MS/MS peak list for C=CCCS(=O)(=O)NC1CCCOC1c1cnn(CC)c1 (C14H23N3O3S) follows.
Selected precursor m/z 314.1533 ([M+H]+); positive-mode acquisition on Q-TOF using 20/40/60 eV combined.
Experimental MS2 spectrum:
30-100% at m/z 98.0604 [C5H8NO+]; 179.1188 [C10H15N2O+]; 195.1376; 314.1546 [C14H24N3O3S+].
5-30% at m/z 97.0766 [C5H9N2+]; 109.0765 [C6H9N2+]; 123.0920 [C7H11N2+]; 150.1037 [C8H12N3+]; 151.1040; 200.0749 [C9H14NO2S+]; 218.0853 [C9H16NO3S+].
